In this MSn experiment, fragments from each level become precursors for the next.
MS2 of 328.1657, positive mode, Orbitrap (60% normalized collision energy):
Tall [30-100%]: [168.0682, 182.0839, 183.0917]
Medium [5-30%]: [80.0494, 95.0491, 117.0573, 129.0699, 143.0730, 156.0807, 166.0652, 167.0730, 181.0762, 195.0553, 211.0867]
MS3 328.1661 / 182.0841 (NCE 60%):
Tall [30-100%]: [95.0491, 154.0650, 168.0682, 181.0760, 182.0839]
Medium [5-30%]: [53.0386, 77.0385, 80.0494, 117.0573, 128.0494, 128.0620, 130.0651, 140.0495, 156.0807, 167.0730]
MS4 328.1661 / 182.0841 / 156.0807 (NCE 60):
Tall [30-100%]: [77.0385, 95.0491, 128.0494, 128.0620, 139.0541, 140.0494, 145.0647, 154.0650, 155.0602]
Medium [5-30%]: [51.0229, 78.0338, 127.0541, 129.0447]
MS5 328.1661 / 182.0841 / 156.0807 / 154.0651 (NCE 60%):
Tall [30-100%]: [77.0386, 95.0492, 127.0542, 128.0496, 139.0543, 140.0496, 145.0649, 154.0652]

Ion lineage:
C18H22N3O3+, minus C6H12NO3 gives C12H10N2+, minus CN gives C11H10N+, minus H2 gives C11H8N+
adduct: [M+H]+
formula: C18H21N3O3
smiles: O=C(NCC1COCCO1)c1cnn(-c2ccccc2)c1C1CC1
